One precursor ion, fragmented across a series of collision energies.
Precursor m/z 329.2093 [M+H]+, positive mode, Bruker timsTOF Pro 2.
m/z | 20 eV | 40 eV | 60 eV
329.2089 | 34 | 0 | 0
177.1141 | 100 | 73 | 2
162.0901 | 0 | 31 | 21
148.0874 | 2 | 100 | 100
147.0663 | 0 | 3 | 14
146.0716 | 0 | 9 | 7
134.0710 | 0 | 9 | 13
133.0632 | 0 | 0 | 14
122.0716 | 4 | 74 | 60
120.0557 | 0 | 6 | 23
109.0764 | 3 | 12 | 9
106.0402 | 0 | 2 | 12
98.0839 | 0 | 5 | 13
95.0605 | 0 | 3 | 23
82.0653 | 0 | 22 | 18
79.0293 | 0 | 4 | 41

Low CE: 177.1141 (C9H13N4+) most intense. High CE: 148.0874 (C8H10N3+) most intense.
Peak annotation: 177.1141 C9H13N4+, 148.0874 C8H10N3+, 147.0663 C7H7N4+, 134.0710 C7H8N3+, 122.0716 C6H8N3+, 120.0557 C6H6N3+, 109.0764 C6H9N2+, 106.0402 C5H4N3+
Which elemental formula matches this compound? C17H24N6O
Assigned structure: Cn1nccc1C1OCCC1CN1CCN(c2cnccn2)CC1
